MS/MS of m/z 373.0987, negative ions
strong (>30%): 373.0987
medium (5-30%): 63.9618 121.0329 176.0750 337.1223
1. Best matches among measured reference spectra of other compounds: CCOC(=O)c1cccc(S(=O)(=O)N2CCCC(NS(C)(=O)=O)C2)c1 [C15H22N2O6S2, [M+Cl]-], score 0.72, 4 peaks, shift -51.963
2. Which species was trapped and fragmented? [M+Cl]-
3. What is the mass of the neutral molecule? 338.1300
4. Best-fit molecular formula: C16H22N2O4S
5. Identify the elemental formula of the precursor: C16H22ClN2O4S-
6. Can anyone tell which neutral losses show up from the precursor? ClH (hydrogen chloride) to 337.1223
7. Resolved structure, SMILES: C(=O)(NCC(=O)N1CC(S(=O)(=O)CC(C)C)C1)c1ccccc1
8. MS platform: Orbitrap ID-X, MSn scans merged into one pseudo-MS2
9. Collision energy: stepped or merged NCE 15/20/40/60
